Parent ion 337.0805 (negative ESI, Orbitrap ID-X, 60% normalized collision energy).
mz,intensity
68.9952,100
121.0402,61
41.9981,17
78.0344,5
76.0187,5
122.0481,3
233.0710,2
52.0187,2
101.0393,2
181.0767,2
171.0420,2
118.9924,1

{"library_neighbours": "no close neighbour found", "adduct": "[M-H]-", "formula": "C16H13F3N2O3", "fragments": "121.0402 C6H5N2O-, 68.9952 CF3-, 41.9981 CNO-", "diagnostic_ions": "41.9981 = cyanate", "rdbe": "10", "smiles": "O=C(O)c1ccc(C(=O)NC(CC(F)(F)F)c2ccccc2)nc1"}
